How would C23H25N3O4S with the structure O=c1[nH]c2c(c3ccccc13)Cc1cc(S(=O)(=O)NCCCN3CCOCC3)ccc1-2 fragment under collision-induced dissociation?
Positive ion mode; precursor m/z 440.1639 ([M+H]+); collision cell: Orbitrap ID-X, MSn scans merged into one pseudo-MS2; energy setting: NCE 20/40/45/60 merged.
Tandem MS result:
56.0495	6	C3H6N+
100.0757	24	C5H10NO+
128.1070	19	C7H14NO+
165.0699	4
176.0622	17
177.0700	12
203.0731	19
204.0809	37	C15H10N+
220.0759	6	C15H10NO+
232.0761	100	C16H10NO+
248.0709	10
440.1639	20	C23H26N3O4S+
